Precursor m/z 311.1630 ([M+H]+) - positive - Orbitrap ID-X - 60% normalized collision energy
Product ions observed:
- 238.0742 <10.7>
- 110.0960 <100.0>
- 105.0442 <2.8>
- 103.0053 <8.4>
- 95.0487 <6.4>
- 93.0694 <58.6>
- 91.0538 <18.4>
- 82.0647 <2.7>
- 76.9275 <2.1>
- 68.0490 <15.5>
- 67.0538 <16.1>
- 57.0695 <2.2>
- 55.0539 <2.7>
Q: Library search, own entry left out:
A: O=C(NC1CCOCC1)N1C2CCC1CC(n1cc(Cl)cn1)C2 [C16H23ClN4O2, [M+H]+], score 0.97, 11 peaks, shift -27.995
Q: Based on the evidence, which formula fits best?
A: C15H23ClN4O
Q: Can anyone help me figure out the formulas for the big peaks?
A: 110.0960 C7H12N+; 93.0694 C7H9+; 91.0538 C7H7+; 68.0490 C4H6N+; 67.0538 C5H7+
Q: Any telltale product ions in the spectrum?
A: 57.0695 = butyl cation
Q: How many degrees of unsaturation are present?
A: 6
Q: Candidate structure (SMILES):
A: CC(C)(C)NC(=O)N1C2CCC1CC(n1cc(Cl)cn1)C2
